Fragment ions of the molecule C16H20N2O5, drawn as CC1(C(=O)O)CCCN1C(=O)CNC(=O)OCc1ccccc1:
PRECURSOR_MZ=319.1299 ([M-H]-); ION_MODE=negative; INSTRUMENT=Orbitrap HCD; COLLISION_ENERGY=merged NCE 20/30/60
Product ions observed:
211.0714:100 128.0710:44 41.9980:33 167.0818:33 319.1289:9 107.0496:5
